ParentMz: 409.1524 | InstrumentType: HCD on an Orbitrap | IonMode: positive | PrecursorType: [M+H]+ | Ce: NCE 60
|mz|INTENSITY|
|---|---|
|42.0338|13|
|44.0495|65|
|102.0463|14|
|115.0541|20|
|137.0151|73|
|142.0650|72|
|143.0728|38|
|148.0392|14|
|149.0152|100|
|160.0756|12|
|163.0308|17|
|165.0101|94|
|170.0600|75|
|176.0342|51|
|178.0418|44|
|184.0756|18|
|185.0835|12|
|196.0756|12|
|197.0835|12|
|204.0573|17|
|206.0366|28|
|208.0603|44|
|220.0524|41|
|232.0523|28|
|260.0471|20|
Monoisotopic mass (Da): 408.1452. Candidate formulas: C20H25ClN2O5 (-0.2 ppm), C14H26F2O11 (+2.0 ppm), C19H22F2N4O2S (+4.8 ppm); 85 CHNOPSFCl formulas within 5 ppm. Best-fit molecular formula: C20H25ClN2O5. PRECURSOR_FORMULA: C20H26ClN2O5+. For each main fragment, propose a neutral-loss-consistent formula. 208.0603 C10H10NO4+; 178.0418 C10H9ClN+; 170.0600 C11H8NO+; 142.0650 C10H8N+; 44.0495 C2H6N+. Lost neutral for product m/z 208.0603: C10H16ClNO. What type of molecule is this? Pyridines and derivatives / Hydropyridines. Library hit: Levamlodipine. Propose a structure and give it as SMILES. CCOC(=O)C1=C(COCCN)NC(C)=C(C(=O)OC)C1c1ccccc1Cl.
